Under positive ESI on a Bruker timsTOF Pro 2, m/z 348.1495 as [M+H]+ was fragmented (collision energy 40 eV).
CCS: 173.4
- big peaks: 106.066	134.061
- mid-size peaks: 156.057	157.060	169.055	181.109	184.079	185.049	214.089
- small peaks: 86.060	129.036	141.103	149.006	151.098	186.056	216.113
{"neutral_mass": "347.1416", "candidate_formulas": "C13H22FN5O3S (-1.5 ppm), C10H20F3N5O5 (+1.6 ppm), C16H21N5O2S (+1.8 ppm), C9H21F3N7O2P (-7.0 ppm), C20H23ClFNO (-8.6 ppm); 65 CHNOPSFCl formulas within 10 ppm", "formula": "C16H21N5O2S", "groups": "amide, thioether, benzene ring, morpholine", "smiles": "CCn1c(SCc2ccc(C(N)=O)cc2)nnc1N1CCOCC1", "name": "4-({[4-ethyl-5-(morpholin-4-yl)-4H-1,2,4-triazol-3-yl]sulfanyl}methyl)benzamide"}
